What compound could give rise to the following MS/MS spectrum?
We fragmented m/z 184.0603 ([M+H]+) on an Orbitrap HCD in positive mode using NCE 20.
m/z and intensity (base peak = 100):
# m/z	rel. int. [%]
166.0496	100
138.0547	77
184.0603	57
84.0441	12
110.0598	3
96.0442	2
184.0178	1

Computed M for [M+H]+: 184.0603 - 1.0073 = 183.0530
The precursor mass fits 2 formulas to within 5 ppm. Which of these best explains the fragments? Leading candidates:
C6H11F2NOS +0.4 ppm, 58%
C8H9NO4 -0.7 ppm, 100%
m/z 138.0547 fits C7H8NO2+ from C8H9NO4 but has no sub-formula in C6H11F2NOS.
On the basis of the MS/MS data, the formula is C8H9NO4 (-0.7 ppm; 5 rings and double bonds).
Identify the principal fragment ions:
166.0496 C8H8NO3+, loss of water (H2O)
138.0547 C7H8NO2+, loss of formic acid (or H2O + CO) (CH2O2)
110.0598 C6H8NO+, loss of C2H2O3
84.0441 C4H6NO+, loss of C4H4O3
Bond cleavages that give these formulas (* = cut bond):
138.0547 *Cn1c(C)cc(O)cc1=O
110.0598 *c1cc(C)n(*)c(=O)c1
Formula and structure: C8H9NO4; Cc1cc(O)cc(=O)n1CC(=O)O
